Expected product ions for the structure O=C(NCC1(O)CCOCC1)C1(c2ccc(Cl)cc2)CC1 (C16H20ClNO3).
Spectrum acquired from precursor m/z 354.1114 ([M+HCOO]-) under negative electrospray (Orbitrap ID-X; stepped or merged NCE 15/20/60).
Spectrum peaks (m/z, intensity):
41.998(11)
44.998(49)
308.106(100)
